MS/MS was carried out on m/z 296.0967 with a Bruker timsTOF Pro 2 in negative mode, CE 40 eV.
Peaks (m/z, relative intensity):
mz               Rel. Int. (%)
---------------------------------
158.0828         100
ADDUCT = [M-H]-
NEUTRAL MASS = 297.1035
CANDIDATE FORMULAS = C14H19NO4S (+1.7 ppm), C17H16ClN3 (+2.4 ppm), C10H19NO9 (-6.7 ppm); 32 CHNOPSFCl formulas within 10 ppm
FORMULA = C14H19NO4S
RDBE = 6
GROUPS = carboxylic acid; amide; thiophene
SMILES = Cc1ccc(CC(=O)N(CC(=O)O)C2CCOCC2)s1
